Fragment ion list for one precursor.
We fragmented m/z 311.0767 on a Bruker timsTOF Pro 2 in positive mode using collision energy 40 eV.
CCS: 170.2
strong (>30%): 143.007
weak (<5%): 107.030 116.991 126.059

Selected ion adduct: [M+H]+
What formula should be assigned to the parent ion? C15H14ClF2N2O+
Main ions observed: 126.059 C6H7FN2+
Suggest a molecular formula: C15H13ClF2N2O
Annotated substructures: amide, aniline nitrogen, benzene ring, aryl fluoride, aryl chloride
Which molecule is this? N-(5-{[(4-chloro-2-fluorophenyl)methyl]amino}-2-fluorophenyl)acetamide
Deduced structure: CC(=O)Nc1cc(NCc2ccc(Cl)cc2F)ccc1F
